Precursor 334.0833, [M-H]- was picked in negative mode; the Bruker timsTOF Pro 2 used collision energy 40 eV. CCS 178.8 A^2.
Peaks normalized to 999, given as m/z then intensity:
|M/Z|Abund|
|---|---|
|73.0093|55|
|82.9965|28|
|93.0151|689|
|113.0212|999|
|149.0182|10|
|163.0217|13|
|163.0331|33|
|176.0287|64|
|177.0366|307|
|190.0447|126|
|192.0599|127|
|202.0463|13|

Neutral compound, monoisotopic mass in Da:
335.0904
Formula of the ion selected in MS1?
C16H14F2N3OS-
Fragment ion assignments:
192.0599 C9H10N3S-, 113.0212 C6H3F2-, 93.0151 C6H2F-
Calculated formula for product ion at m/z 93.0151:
C6H2F-
Formula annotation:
C16H15F2N3OS
Inferred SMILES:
OCCn1nc(-c2cccs2)cc1NCc1cc(F)ccc1F
Known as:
2-(5-{[(2,5-difluorophenyl)methyl]amino}-3-(thiophen-2-yl)-1H-pyrazol-1-yl)ethan-1-ol
